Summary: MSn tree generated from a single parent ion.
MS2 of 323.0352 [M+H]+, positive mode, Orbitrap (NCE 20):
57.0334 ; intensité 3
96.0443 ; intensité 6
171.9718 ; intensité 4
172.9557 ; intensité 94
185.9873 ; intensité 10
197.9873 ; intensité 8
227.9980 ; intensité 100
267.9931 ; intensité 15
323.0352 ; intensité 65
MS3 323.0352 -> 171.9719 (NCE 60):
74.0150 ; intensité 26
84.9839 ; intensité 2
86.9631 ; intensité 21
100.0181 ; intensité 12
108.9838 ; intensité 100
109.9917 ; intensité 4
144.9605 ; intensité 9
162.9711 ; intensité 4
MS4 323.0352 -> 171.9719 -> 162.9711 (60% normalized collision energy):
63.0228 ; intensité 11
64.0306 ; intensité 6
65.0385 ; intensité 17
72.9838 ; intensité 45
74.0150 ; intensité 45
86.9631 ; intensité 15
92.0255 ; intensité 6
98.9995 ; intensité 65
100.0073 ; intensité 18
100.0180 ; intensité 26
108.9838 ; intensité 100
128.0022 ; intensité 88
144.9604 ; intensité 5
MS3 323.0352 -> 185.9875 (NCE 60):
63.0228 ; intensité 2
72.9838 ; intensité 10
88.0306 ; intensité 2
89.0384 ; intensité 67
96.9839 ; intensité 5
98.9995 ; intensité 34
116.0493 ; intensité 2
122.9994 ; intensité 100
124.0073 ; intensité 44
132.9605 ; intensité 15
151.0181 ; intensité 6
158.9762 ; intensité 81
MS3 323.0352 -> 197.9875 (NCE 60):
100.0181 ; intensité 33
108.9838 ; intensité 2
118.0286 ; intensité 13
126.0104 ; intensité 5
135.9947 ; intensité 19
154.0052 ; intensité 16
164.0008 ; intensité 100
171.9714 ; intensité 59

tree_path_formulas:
C15H13Cl2N2O2+ -(C8H9NO2)-> C7H4Cl2N+
C15H13Cl2N2O2+ -(C7H7NO2)-> C8H6Cl2N+
C15H13Cl2N2O2+ -(C6H7NO2)-> C9H6Cl2N+
What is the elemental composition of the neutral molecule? C15H12Cl2N2O2. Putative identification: 4-{[1-(2,4-dichlorobenzoyl)azetidin-3-yl]oxy}pyridine. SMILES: O=C(c1ccc(Cl)cc1Cl)N1CC(Oc2ccncc2)C1.
